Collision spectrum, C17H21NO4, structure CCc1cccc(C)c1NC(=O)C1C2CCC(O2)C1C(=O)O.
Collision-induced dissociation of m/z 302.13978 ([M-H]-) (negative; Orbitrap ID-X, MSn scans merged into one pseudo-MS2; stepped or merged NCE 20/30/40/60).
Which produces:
+++ (> 30 %): 228.10286 / 258.14981
++ (5–30 %): 43.01868 / 111.00852 / 134.09737 / 167.03432 / 169.08961 / 184.11290 / 302.13864
+ (≤ 5 %): 67.01893 / 160.07644 / 284.12824
